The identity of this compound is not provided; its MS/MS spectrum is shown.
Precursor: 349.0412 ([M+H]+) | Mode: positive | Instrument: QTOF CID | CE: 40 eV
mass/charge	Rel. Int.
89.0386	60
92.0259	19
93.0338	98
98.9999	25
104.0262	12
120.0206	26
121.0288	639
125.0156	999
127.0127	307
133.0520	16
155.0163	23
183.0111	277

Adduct [M+H]+ -> M = 349.0412 - 1.0073 = 348.0339 Da
135 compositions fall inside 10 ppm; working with C16H13ClN2O3S (+1.1 ppm; RDBE 11).
Which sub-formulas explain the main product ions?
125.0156 C7H6Cl+, loss of C9H8N2O3S; chlorobenzyl
89.0386 C7H5+, loss of C9H9ClN2O3S
Fragment-to-structure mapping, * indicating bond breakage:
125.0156 *Cc1ccccc1Cl
89.0386 *Cc1ccccc1*
The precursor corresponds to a C16H13ClN2O3S species with structure CS(=O)(=O)c1ccc(-c2nc(Cc3ccccc3Cl)no2)cc1.
